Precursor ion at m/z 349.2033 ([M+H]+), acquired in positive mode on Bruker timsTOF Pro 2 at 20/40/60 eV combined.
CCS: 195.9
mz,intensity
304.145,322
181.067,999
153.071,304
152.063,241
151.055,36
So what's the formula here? C21H24N4O. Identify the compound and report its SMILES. CN(C)C(CNC(=O)c1ccc(-c2ccccc2)cc1)c1cnn(C)c1.
